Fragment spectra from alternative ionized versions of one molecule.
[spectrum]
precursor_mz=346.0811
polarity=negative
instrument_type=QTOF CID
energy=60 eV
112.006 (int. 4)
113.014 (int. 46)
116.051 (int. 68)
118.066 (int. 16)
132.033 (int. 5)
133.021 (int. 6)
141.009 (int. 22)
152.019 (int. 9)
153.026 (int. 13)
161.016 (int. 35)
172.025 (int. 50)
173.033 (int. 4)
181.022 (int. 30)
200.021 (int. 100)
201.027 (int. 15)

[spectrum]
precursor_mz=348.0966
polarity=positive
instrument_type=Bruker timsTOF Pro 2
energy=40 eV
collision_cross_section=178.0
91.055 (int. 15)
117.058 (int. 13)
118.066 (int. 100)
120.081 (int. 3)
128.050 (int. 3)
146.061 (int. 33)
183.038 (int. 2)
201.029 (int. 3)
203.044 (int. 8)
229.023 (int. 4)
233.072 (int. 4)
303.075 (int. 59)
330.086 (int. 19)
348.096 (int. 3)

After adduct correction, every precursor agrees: 347.0884 from 346.0811 as [M-H]-, 347.0893 from 348.0966 as [M+H]+.
Formula: C17H12F3N3O2
Fragments: from the [M+H]+ precursor, 330.086 C17H11F3N3O+; 233.072 C12H10FN2O2+; 229.023 C9H4F3N2O2+; 203.044 C8H6F3N2O+; 117.058 C8H7N+
Smiles: O=C(Nc1cccc2oc(C(F)(F)F)nc12)C1CC1c1cccnc1
